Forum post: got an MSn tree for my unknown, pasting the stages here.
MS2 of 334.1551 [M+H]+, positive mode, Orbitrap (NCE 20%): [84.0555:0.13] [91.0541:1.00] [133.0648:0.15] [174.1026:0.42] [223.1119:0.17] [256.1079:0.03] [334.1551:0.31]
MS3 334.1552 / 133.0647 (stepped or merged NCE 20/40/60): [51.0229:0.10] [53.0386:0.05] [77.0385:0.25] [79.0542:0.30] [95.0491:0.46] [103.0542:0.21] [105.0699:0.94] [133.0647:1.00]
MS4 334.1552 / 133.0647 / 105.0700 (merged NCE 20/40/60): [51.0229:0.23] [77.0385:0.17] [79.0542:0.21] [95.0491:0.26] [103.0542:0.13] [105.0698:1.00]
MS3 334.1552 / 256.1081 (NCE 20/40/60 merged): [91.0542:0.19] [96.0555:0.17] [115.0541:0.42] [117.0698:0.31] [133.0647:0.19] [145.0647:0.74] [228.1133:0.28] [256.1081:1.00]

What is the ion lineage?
C20H20N3O2+, minus C11H11N3O gives C9H9O+, minus CO gives C8H9+
C20H20N3O2+, minus C6H6 gives C14H14N3O2+
{"formula": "C20H19N3O2", "smiles": "O=C(Nc1cnn(Cc2ccccc2)c1)C1CCOc2ccccc21"}
